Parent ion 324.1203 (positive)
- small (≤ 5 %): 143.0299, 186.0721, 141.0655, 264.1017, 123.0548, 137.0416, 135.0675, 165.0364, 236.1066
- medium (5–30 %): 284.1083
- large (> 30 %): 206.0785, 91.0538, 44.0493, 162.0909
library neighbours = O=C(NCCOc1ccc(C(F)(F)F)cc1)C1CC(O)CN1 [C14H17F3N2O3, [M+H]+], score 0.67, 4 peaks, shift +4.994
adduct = [M+H]+
candidate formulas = C17H16F3NO2 (-0.9 ppm), C10H16F3N7S (-3.0 ppm), C11H22Cl2F3N3 (-3.9 ppm); 28 CHNOPSFCl formulas within 5 ppm
formula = C17H16F3NO2
precursor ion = C17H17F3NO2+
fragments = 284.1083 C17H15FNO2+, 264.1017 C17H14NO2+, 206.0785 C9H11F3NO+, 186.0721 C9H10F2NO+, 162.0909 C10H12NO+, 143.0299 C7H5F2O+, 91.0538 C7H7+, 44.0493 C2H6N+
groups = amide; benzene ring; trifluoromethyl
smiles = O=C(Cc1ccccc1)NCCOc1cccc(C(F)(F)F)c1
instrument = Orbitrap ID-X
collision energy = 30% (normalized)
